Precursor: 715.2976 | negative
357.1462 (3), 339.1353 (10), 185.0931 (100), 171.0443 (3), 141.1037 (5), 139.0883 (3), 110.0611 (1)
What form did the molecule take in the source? [2M-H]-. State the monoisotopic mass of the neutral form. 358.1529. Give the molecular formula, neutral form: C19H22N2O5. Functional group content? carboxylic acid, amide, benzene ring, piperidine, furan. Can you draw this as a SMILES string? CNC(=O)C1CCC(C(=O)O)N(C(=O)Cc2coc3cc(C)ccc23)C1. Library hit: (2S,5S)-1-[2-(6-methyl-1-benzofuran-3-yl)acetyl]-5-(methylcarbamoyl)piperidine-2-carboxylic acid. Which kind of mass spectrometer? Bruker timsTOF Pro 2. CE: 60 eV. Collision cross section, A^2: 269.4.
